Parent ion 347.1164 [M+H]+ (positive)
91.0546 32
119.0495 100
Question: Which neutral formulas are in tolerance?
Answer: C14H20FN2O5P (-0.8 ppm), C18H19ClN2O3 (+2.0 ppm), C17H24Cl2O3 (-3.3 ppm), C18H19ClF4 (-5.8 ppm); 92 CHNOPSFCl formulas within 10 ppm
Question: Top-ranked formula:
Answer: C18H19ClN2O3
Question: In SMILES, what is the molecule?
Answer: C1CC(NC(=O)c2ccc(Cl)o2)CCN1C(=O)c1ccc(C)cc1
Question: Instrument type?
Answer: Bruker timsTOF Pro 2
Question: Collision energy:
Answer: 40 eV
Question: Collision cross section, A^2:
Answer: 185.9
